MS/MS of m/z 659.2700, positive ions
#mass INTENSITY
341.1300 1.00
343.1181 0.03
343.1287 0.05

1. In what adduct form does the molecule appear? [2M+Na]+
2. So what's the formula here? C17H22N2O2S
3. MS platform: Bruker timsTOF Pro 2
4. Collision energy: 20 eV
5. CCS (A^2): 262.8
